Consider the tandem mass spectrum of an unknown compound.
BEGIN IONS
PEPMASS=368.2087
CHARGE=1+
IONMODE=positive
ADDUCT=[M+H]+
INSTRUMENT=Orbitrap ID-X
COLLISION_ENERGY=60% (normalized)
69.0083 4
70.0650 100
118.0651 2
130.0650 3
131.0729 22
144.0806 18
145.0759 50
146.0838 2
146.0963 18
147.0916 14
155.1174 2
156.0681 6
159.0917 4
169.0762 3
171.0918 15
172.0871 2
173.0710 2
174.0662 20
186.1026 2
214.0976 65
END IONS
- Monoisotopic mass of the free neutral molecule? 367.2008
- Which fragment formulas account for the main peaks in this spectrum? 214.0976 C12H12N3O+, 174.0662 C9H8N3O+, 171.0918 C11H11N2+, 145.0759 C9H9N2+, 70.0650 C4H8N+
- The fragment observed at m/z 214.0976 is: C12H12N3O+
- Anything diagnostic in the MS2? 70.0650 = pyrrolinium (proline/pyrrolidine immonium)
- Neutral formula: C20H25N5O2
- Groups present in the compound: amide, urea, benzene ring, pyrrolidine, pyrazole
- Which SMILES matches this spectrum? Cc1ccc(-n2nc(NC(=O)N3CCCC3C(=O)NC3CC3)cc2C)cc1
